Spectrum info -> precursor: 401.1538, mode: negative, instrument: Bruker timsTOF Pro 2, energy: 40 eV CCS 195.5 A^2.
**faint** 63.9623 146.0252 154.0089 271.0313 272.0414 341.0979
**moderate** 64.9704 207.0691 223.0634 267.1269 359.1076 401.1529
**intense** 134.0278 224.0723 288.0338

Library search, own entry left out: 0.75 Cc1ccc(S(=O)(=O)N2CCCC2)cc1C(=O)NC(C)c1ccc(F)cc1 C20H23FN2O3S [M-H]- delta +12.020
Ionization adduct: [M-H]-
Formulas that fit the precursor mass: C21H26N2O4S (-0.6 ppm), C12H25F6N4O2P (-2.1 ppm), C16H29F3N2O2S2 (-2.9 ppm), C13H27FN4O7S (+6.5 ppm); 132 CHNOPSFCl formulas within 10 ppm
What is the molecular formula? C21H26N2O4S
Q: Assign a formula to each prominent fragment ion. 359.1076 C18H19N2O4S-, 341.0979 C18H17N2O3S-, 288.0338 C14H10NO4S-, 267.1269 C17H17NO2-, 224.0723 C14H10NO2-, 223.0634 C14H9NO2-, 134.0278 C4H8NO2S-, 64.9704 HO2S-
Can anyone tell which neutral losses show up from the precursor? C3H6 (propene) to 359.1076
Suggested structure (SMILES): CCCOc1ccccc1NC(=O)c1cc(S(=O)(=O)N2CCCC2)ccc1C
